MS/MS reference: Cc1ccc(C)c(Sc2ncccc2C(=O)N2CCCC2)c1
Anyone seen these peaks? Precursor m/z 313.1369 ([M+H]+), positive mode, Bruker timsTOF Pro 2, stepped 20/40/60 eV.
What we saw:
242.0640 100
207.0598 77
313.1374 43
165.0125 21
198.0381 17
138.0015 17
199.0455 14
227.0409 12
214.0694 9
110.0065 8
210.0920 6
213.0613 4
181.0894 4
212.0537 4
180.0818 4
153.0122 3
209.0844 3
Ion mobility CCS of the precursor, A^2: 175.2
